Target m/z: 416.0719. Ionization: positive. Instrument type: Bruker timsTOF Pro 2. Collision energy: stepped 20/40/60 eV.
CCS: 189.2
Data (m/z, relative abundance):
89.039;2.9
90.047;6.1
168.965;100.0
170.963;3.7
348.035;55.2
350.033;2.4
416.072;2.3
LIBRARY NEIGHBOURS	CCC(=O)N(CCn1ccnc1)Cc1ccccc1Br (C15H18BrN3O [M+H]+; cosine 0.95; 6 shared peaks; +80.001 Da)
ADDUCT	[M+H]+
FORMULA	C18H18BrN5O2
SMILES	Cn1nc(C(=O)N(CCn2ccnc2)Cc2ccccc2Br)ccc1=O
